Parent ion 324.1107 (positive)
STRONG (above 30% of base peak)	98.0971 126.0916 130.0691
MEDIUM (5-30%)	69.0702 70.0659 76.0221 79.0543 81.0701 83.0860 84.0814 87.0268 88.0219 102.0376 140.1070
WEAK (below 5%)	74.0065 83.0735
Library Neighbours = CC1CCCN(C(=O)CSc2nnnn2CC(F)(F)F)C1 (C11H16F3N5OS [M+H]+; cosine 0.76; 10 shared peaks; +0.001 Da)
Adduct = [M+H]+
Neutral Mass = 323.1028
Candidate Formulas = C8H17F4N5O2S (-1.5 ppm), C11H16F3N5OS (+2.0 ppm), C12H19ClFN3O4 (-4.3 ppm), C8H20F3N5OS2 (-8.4 ppm), C15H18ClF4N (-9.2 ppm); 54 CHNOPSFCl formulas within 10 ppm
Formula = C11H16F3N5OS
Fragments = 130.0691 C6H12NS+, 126.0916 C7H12NO+, 102.0376 C4H8NS+, 98.0971 C6H12N+, 83.0860 C6H11+, 81.0701 C6H9+, 70.0659 C4H8N+, 69.0702 C5H9+
Groups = amide; thioether; piperidine; trifluoromethyl
Smiles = CC1CCCCN1C(=O)CSc1nnnn1CC(F)(F)F
Instrument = Bruker timsTOF Pro 2
Collision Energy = 60 eV
Ccs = 167.3
